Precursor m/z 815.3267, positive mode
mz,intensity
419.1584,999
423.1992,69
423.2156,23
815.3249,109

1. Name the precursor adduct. [2M+Na]+
2. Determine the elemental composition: C22H24N2O5
3. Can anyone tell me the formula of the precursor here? C44H48N4NaO10+
4. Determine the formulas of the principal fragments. 419.1584 C22H24N2NaO5+
5. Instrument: Bruker timsTOF Pro 2
6. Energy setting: 20 eV
7. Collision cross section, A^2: 269.6
